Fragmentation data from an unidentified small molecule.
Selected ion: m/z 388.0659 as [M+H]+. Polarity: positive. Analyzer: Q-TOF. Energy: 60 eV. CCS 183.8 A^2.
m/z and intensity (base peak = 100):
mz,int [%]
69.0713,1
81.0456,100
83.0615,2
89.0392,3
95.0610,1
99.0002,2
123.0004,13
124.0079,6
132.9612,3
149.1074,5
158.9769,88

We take [M+H]+, so the intact neutral weighs 388.0659 - 1.0073 = 387.0586 Da.
We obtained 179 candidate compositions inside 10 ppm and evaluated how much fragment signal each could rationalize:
C19H12ClF2N3O2 0.0 ppm, 100%
C13H18N5O3PS2 -0.6 ppm, 100%
C9H19Cl2N9S2 +1.1 ppm, 100%
C14H13Cl2F2N7 +2.2 ppm, 100%
C16H19Cl2N3O2S +2.9 ppm, 100%
The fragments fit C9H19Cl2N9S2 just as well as C16H19Cl2N3O2S, but the true formula is C16H19Cl2N3O2S (+2.9 ppm, RDBE 8).
Candidate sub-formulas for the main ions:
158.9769 C7H5Cl2+, loss of C9H15N3O2S
149.1074 C9H13N2+, loss of C7H7Cl2NO2S
124.0079 C7H5Cl+, loss of C9H15ClN3O2S
89.0392 C7H5+, loss of C9H15Cl2N3O2S
81.0456 C4H5N2+, loss of C12H15Cl2NO2S
Pretty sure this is O=S(=O)(Cc1c(Cl)cccc1Cl)NCc1ccn(C2CCCC2)n1 - formula checks out as C16H19Cl2N3O2S.
